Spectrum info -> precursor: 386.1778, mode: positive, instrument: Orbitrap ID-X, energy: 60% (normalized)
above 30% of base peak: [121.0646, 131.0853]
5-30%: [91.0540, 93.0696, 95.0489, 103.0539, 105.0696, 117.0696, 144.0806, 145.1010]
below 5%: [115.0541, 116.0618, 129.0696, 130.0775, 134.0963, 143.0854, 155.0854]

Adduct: [M+H]+
Formula: C22H27NO3S
Smiles: CCS(=O)(=O)c1ccc(C(C)NC(=O)C2(c3cccc(C)c3)CCC2)cc1
